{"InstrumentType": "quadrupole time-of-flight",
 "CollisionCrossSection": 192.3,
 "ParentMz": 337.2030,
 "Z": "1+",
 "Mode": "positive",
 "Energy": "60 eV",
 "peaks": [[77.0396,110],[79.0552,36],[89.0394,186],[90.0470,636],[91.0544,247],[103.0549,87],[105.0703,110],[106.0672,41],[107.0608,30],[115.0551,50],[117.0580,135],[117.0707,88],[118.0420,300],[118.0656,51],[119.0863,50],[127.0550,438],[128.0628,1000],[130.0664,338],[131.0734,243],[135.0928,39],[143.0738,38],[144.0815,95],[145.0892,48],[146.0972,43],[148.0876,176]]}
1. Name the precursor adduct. [M+H]+
2. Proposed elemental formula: C20H24N4O
3. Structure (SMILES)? C1(NC(=O)c2ccc(CN(c3nc(C)cc(C)n3)C3CC3)cc2)CC1
